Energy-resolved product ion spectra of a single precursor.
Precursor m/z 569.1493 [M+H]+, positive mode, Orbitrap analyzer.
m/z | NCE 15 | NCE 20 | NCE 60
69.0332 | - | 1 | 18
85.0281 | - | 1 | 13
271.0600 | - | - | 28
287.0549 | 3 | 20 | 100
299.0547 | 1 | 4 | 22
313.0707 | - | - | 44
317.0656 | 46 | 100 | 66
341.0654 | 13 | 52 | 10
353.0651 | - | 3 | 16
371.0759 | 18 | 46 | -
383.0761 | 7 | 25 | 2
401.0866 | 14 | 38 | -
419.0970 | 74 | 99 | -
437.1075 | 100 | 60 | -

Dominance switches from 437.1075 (C20H21O11+) to 287.0549 (C15H11O6+) across the collision energy range.
Which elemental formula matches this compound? C25H28O15. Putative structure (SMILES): COc1cc2c(=O)c3c(O)c(C4OC(CO)C(O)C(O)C4OC4OCC(O)(CO)C4O)c(O)cc3oc2cc1O. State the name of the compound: Polygalaxanthone XI.
